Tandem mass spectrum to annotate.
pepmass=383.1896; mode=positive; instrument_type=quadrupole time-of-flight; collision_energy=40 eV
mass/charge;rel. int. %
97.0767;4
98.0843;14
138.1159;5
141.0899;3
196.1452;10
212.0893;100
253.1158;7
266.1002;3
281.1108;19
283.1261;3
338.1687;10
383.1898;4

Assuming [M+H]+, subtracting the adduct gives 383.1896 - 1.0073 = 382.1823 Da for the neutral.
71 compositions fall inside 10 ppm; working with C18H24F2N4O3 (+1.8 ppm; RDBE 8).
Proposed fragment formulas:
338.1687 C17H22F2N3O2+, loss of formamide (or NH3 + CO) (CH3NO)
281.1108 C14H15F2N2O2+, loss of C4H10N2O
253.1158 C13H15F2N2O+, loss of C5H10N2O2
212.0893 C11H12F2NO+, loss of C7H13N3O2
98.0843 C5H10N2+, loss of C13H15F2N2O3
Annotation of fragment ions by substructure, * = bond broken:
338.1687 *CN1CCN(C2CCCN(c3ccc(OC(F)F)cc3)C2=O)CC1
98.0843 *CN1CCN(*)CC1
This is 2-(4-{1-[4-(difluoromethoxy)phenyl]-2-oxopiperidin-3-yl}piperazin-1-yl)acetamide (C18H24F2N4O3): NC(=O)CN1CCN(C2CCCN(c3ccc(OC(F)F)cc3)C2=O)CC1
